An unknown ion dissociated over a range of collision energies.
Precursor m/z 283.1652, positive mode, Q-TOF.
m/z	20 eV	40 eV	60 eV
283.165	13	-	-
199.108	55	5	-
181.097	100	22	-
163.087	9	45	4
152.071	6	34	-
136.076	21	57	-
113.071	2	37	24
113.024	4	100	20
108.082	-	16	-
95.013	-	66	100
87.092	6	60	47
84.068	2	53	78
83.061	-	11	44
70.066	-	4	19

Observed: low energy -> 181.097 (C9H13N2O2+) base peak; high energy -> 95.013 (C5H3O2+) base peak.
Adduct	[M+H]+
Formula	C14H22N2O4
Smiles	CC(C)(C)C(=O)N1CCN(C(=O)C2(C(=O)O)CC2)CC1
Name	1-[4-(2,2-dimethylpropanoyl)piperazine-1-carbonyl]cyclopropane-1-carboxylic acid
